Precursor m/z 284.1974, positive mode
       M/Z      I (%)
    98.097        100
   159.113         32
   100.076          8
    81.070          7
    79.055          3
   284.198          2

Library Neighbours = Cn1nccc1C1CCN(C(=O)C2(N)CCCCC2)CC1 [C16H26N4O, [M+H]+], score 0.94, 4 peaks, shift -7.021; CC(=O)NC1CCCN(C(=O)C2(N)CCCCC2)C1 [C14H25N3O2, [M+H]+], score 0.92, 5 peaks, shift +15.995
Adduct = [M+H]+
Candidate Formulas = C14H25N3O3 (+1.9 ppm), C12H22FN7 (-6.9 ppm), C14H25F4N (-7.7 ppm); 8 CHNOPSFCl formulas within 10 ppm
Formula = C14H25N3O3
Diagnostic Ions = 100.076 = methylene-morpholinium
Groups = amide, primary amine, morpholine
Smiles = CC(=O)NCC1CN(C(=O)C2(N)CCCCC2)CCO1
Instrument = Bruker timsTOF Pro 2
Collision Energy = 20/40/60 eV combined
Ccs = 161.6
